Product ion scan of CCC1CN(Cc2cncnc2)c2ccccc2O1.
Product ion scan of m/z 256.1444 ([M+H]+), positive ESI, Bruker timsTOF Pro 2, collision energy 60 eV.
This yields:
>30%:
103.0542 [C8H7+] / 120.0445 [C7H6NO+] / 128.0494 [C9H6N+] / 129.0577 [C9H7N+] / 130.0650 [C9H8N+] / 140.0503 [C10H6N+] / 141.0575 [C10H7N+] / 159.0680 [C10H9NO+]
CCS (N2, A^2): 156.4
